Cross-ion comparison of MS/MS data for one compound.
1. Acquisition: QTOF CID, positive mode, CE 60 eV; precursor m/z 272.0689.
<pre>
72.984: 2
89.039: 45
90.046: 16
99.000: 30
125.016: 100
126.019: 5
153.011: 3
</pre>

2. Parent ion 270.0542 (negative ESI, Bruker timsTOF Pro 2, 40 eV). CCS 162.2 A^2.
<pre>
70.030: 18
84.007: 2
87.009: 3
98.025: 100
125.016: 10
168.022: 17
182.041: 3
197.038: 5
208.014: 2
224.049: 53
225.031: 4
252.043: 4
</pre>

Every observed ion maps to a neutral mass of 271.0616 from 272.0689 as [M+H]+, 271.0615 from 270.0542 as [M-H]-.
Q: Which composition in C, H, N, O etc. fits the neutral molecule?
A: C12H14ClNO4
Q: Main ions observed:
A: from the [M-H]- precursor, 224.049 C11H11ClNO2-; 168.022 C8H7ClNO-; 125.016 C7H6Cl-; 98.025 C4H4NO2-; 70.030 C3H4NO-
Q: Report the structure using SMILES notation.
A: Cc1c(Cl)cccc1C(=O)NCC(C)(O)C(=O)O
